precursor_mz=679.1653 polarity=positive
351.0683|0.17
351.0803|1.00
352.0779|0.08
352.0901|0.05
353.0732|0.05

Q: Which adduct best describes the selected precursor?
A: [2M+Na]+
Q: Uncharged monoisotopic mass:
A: 328.0882
Q: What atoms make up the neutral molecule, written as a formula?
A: C17H16N2O3S
Q: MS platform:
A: Bruker timsTOF Pro 2
Q: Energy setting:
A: 20 eV
Q: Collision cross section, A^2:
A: 254.4
